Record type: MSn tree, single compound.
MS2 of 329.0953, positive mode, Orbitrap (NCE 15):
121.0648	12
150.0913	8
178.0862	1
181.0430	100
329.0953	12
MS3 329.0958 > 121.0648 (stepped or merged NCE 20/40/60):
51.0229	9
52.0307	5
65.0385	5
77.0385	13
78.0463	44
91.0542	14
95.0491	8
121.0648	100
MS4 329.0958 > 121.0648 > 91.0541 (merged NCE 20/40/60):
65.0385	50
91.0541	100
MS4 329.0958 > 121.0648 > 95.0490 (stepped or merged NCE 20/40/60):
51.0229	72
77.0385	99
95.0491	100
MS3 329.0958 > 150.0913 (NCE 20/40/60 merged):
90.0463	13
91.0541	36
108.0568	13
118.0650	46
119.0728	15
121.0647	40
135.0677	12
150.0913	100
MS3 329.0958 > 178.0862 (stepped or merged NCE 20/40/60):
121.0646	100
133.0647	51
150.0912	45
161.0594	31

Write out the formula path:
C17H17N2O3S+ -(C9H8N2O2S)-> C8H9O+ -(CH2O)-> C7H7+
C17H17N2O3S+ -(C9H8N2O2S)-> C8H9O+ -(C2H2)-> C6H7O+
C17H17N2O3S+ -(C8H5NO2S)-> C9H12NO+
C17H17N2O3S+ -(C7H5NOS)-> C10H12NO2+
Adduct	[M+H]+
Formula	C17H16N2O3S
Smiles	c1cc(OC)ccc1CC(=O)NCc1cc(-c2cccs2)on1
